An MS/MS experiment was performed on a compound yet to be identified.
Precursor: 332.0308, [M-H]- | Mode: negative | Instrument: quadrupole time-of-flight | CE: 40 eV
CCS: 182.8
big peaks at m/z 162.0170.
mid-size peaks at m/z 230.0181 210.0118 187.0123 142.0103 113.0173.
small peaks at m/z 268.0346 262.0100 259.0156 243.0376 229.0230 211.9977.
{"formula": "C12H10F3N3O3S", "smiles": "O=C(Nc1nc(CCO)cs1)c1c[nH]c(=O)c(C(F)(F)F)c1"}
